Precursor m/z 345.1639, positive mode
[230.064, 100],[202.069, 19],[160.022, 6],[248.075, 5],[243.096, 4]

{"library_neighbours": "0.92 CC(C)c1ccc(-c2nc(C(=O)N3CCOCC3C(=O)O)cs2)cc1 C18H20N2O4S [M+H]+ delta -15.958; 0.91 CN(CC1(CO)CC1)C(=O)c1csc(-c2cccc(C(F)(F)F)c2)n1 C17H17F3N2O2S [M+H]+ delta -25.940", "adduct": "[M+H]+", "candidate_formulas": "C19H24N2O2S (+2.3 ppm), C16H28ClF3S (+4.0 ppm), C11H29ClN6S2 (-5.1 ppm), C16H20N6O3 (-8.9 ppm), C16H25F5S (-9.0 ppm); 64 CHNOPSFCl formulas within 10 ppm", "formula": "C19H24N2O2S", "fragments": "243.096 C14H15N2S+; 230.064 C13H12NOS+; 202.069 C12H12NS+; 160.022 C9H6NS+", "smiles": "CC(C)c1ccc(-c2nc(C(=O)N(C)CC3(CO)CC3)cs2)cc1", "name": "N-{[1-(hydroxymethyl)cyclopropyl]methyl}-N-methyl-2-[4-(propan-2-yl)phenyl]-1,3-thiazole-4-carboxamide", "instrument": "Bruker timsTOF Pro 2", "collision_energy": "40 eV", "ccs": "188.1"}
